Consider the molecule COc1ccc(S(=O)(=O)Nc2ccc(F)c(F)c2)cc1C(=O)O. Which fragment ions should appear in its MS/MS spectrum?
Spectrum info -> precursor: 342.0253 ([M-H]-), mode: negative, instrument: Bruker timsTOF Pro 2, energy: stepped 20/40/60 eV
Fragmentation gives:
ms2:
  76.033: 10
  87.012: 10
  127.024: 15
  128.032: 100  # C6H4F2N-
  139.994: 41  # C6H4O2S-
  190.986: 17  # C6H3F2NO2S-
  268.025: 41
  298.036: 26  # C13H10F2NO3S-
